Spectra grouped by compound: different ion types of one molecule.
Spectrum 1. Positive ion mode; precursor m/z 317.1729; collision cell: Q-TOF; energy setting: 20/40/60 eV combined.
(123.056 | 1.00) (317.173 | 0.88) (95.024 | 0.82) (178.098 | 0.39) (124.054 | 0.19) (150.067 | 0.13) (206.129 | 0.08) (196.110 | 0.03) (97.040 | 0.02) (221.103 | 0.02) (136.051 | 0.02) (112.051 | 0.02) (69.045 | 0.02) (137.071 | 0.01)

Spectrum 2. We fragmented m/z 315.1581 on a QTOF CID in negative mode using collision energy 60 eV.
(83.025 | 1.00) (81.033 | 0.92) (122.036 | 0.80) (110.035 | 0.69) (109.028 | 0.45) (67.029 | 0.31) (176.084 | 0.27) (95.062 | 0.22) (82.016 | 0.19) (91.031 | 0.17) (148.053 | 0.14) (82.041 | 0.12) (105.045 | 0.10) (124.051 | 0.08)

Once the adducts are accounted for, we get 316.1656 from 317.1729 as [M+H]+; 316.1654 from 315.1581 as [M-H]-.
Formula: C15H20N6O2. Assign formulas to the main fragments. from the [M+H]+ precursor, 206.129 C11H16N3O+, 178.098 C9H12N3O+, 150.067 C7H8N3O+, 123.056 C6H7N2O+, 95.024 C4H3N2O+. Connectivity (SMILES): CCn1cc(C(=O)NC2CCCN(c3ncc[nH]c3=O)C2)cn1.
